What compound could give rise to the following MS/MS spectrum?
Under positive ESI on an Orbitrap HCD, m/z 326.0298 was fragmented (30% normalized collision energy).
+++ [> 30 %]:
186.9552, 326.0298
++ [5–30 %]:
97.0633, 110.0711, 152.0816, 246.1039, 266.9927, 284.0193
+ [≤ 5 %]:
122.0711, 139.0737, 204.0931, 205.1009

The [M+H]+ assignment implies a neutral mass of 326.0298 - 1.0073 = 325.0225 Da.
Elemental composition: C13H13BrFN3O, -0.2 ppm, RDBE 8.
Which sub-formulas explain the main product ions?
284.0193 C11H12BrFN3+, loss of ketene (C2H2O)
266.9927 C11H9BrFN2+, loss of C2H5NO
246.1039 C13H13FN3O+, loss of hydrogen bromide (BrH)
186.9552 C7H5BrF+, loss of C6H9N3O
152.0816 C7H10N3O+, loss of C6H4BrF
110.0711 C5H8N3+, loss of C8H6BrFO
97.0633 C4H7N3+, loss of C9H7BrFO
Fragmentation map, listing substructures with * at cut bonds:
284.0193 *N(Cc1cc(F)ccc1Br)c1cnn(C)c1
246.1039 *c1ccc(F)cc1CN(C(C)=O)c1cnn(C)c1
186.9552 *Cc1cc(F)ccc1Br
152.0816 *CN(C(C)=O)c1cnn(C)c1
So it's CC(=O)N(Cc1cc(F)ccc1Br)c1cnn(C)c1, which fits C13H13BrFN3O.
